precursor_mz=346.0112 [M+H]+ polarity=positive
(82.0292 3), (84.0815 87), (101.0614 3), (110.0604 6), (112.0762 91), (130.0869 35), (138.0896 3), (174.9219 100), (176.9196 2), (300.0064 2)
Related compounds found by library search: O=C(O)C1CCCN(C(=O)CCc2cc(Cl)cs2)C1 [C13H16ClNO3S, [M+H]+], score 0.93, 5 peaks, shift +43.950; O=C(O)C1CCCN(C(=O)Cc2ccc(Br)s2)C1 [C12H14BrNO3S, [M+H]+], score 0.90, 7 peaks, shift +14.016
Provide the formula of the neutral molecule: C13H16BrNO3S
MS2 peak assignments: 174.9219 C5H4BrS+, 112.0762 C6H10NO+, 84.0815 C5H10N+
Do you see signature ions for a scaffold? 84.0815 = tetrahydropyridinium (piperidine type)
Degrees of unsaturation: 6
Structure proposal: O=C(O)C1CCCN(C(=O)CCc2cc(Br)cs2)C1
Which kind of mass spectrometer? Bruker timsTOF Pro 2
Collision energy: 40 eV
CCS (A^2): 157.3
